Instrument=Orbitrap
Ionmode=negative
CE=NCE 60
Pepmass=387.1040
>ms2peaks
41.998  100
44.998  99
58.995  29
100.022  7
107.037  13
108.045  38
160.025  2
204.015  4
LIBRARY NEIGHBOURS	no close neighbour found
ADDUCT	[M+HCOO]-
NEUTRAL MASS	342.1072
CANDIDATE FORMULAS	C17H21Cl2FN2 (-2.3 ppm), C10H15ClN10O2 (-2.9 ppm), C11H18F3N4O3P (-3.1 ppm), C15H22N2O3S2 (-4.1 ppm); 42 CHNOPSFCl formulas within 5 ppm
FORMULA	C15H22N2O3S2
SMILES	CCOc1ccccc1NC(=O)NCC1(O)CSCCSC1
